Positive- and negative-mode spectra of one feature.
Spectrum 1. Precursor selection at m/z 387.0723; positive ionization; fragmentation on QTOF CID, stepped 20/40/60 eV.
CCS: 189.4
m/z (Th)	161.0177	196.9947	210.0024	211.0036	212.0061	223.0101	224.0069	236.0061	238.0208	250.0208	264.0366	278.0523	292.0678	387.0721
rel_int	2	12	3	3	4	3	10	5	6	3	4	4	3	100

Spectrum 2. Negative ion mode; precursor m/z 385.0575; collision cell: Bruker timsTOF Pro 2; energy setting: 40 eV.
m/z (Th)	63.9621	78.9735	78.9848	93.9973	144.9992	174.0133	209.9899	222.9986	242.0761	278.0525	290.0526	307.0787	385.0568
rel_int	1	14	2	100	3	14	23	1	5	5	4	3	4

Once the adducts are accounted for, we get 386.0650 from 387.0723 as [M+H]+, 386.0648 from 385.0575 as [M-H]-.
1. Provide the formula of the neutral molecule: C15H19ClN4O2S2
2. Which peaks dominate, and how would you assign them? from the [M+H]+ precursor, 292.0678 C14H15ClN3S+; 278.0523 C13H13ClN3S+; 264.0366 C12H11ClN3S+; 238.0208 C10H9ClN3S+
3. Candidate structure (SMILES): S(C)(=O)(=O)NCC1CCN(c2ccc(-c3ccc(Cl)s3)nn2)CC1
